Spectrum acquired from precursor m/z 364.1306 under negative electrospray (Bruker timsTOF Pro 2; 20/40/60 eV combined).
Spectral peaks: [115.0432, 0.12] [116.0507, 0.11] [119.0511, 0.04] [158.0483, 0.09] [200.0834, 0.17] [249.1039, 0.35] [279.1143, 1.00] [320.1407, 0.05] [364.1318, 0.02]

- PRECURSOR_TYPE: [M-H]-
- Which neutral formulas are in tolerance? C20H19N3O4 (+0.9 ppm), C17H23ClF3NO2 (+2.6 ppm), C10H20FN9O3S (-4.1 ppm), C12H26F2NO7P (-9.9 ppm), C13H19ClF3N7 (+9.9 ppm); 88 CHNOPSFCl formulas within 10 ppm
- Provide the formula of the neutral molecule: C20H19N3O4
- Unsaturation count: 13
- Detected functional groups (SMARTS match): carboxylic acid, amide, methoxy, benzene ring, pyrazole
- What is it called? 2-methoxy-5-({[4-(5-methyl-1H-pyrazol-1-yl)phenyl]formamido}methyl)benzoic acid
- Assigned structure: COc1ccc(CNC(=O)c2ccc(-n3nccc3C)cc2)cc1C(=O)O
